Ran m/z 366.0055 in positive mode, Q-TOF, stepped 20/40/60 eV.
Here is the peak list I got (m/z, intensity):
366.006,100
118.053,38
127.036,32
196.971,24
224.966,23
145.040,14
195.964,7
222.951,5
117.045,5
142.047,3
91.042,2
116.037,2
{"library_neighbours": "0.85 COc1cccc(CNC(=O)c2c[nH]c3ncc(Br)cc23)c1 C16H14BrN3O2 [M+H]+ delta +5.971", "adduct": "[M+H]+", "neutral_mass": "364.9975", "formula": "C15H10BrF2N3O", "fragments": "224.966 C8H6BrN2O+; 222.951 C8H4BrN2O+; 145.040 C8H5N2O+; 127.036 C7H5F2+; 117.045 C7H5N2+", "smiles": "O=C(NCc1cc(F)ccc1F)c1c[nH]c2ncc(Br)cc12", "name": "5-bromo-N-[(2,5-difluorophenyl)methyl]-1H-pyrrolo[2,3-b]pyridine-3-carboxamide"}
